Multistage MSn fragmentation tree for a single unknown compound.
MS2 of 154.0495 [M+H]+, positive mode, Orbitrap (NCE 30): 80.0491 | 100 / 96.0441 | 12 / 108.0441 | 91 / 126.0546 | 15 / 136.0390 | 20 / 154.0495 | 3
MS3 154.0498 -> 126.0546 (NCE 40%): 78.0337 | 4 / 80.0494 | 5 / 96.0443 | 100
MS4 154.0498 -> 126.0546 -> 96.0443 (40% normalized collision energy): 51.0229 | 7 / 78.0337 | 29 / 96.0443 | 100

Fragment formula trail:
C7H8NO3+ -(CO)-> C6H8NO2+ -(CH2O)-> C5H6NO+
Candidate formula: C7H7NO3. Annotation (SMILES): O=C(O)Cn1ccccc1=O.
